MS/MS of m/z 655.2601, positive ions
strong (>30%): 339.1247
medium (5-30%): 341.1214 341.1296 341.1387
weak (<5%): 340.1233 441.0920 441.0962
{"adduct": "[2M+Na]+", "neutral_mass": "316.1342", "formula": "C18H21ClN2O", "instrument": "Bruker timsTOF Pro 2", "collision_energy": "40 eV"}
